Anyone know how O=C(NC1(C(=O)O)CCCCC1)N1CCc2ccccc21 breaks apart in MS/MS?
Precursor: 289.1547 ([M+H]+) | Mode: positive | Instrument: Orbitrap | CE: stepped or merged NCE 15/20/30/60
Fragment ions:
# > 30 %
128.0491	146.0598	243.1492	289.1549
# 5–30 %
91.0539	98.0962	118.0648	120.0805	271.1445
